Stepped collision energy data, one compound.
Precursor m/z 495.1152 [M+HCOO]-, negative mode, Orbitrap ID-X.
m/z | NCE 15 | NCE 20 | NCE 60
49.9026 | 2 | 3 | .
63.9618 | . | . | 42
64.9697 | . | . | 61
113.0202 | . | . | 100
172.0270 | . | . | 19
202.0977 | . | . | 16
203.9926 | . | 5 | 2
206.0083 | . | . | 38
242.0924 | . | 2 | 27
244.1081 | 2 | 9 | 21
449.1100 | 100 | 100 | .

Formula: C20H20F2N4O4S
Name: N-[(2,5-DIFLUOROPHENYL)METHYL]-2-METHYL-5-[4-(PYRROLIDINE-1-CARBONYL)-1H-PYRAZOL-5-YL]FURAN-3-SULFONAMIDE
Smiles: Cc1oc(-c2[nH]ncc2C(=O)N2CCCC2)cc1S(=O)(=O)NCc1cc(F)ccc1F
